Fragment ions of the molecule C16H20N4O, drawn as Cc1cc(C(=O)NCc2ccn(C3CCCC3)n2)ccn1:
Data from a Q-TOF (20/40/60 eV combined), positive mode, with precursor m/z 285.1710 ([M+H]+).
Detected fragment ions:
high (30-100%):
81.0455 [C4H5N2+], 149.1081 [C9H13N2+], 285.1726 [C16H21N4O+]
mid (5-30%):
92.0497 [C6H6N+], 137.0708 [C7H9N2O+], 217.1093 [C11H13N4O+]
low (0-5%):
69.0703 [C5H9+], 93.0572 [C6H7N+], 94.0658 [C6H8N+], 120.0457 [C7H6NO+], 172.0891 [C10H10N3+], 199.0993 [C11H11N4+]
CCS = 172.1
